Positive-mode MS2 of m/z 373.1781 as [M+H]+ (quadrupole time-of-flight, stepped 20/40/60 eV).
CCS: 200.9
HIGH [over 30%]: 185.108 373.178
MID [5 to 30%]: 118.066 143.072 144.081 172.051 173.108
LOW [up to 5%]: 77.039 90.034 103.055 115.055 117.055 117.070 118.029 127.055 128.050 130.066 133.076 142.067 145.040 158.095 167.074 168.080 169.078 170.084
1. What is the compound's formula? C21H20N6O
2. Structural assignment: Cc1nn(-c2ccccc2)c(C)c1CNC(=O)c1ccc(-n2cncn2)cc1
3. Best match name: N-[(3,5-dimethyl-1-phenyl-1H-pyrazol-4-yl)methyl]-4-(1H-1,2,4-triazol-1-yl)benzamide
